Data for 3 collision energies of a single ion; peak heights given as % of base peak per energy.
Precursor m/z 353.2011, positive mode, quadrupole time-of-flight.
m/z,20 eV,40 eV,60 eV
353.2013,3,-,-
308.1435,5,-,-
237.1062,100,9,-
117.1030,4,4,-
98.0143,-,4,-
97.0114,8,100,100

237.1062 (C12H17N2OS+) is most intense at low collision energy but is overtaken by 97.0114 (C5H5S+) at high collision energy.
Question: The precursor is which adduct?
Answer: [M+H]+
Question: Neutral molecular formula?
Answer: C17H28N4O2S
Question: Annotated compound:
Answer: N,N-dimethyl-2-{[({1-[(thiophen-2-yl)methyl]piperidin-4-yl}methyl)carbamoyl]amino}propanamide
Question: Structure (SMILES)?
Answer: C(=O)(NCC1CCN(Cc2cccs2)CC1)NC(C)C(=O)N(C)C
